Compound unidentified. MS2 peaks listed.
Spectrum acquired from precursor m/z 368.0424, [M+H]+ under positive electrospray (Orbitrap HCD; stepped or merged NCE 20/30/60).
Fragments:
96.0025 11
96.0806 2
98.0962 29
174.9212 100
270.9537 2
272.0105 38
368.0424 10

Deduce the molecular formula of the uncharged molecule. C15H18BrN3OS
Structure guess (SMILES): C1CCC(COc2ncccn2)CN1Cc1ccc(Br)s1
